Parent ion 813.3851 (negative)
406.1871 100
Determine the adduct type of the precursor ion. [2M-H]-
Anyone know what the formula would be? C22H25N5O3
DBE: 13
Instrument: Bruker timsTOF Pro 2
Collision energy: stepped 20/40/60 eV
CCS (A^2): 279.2
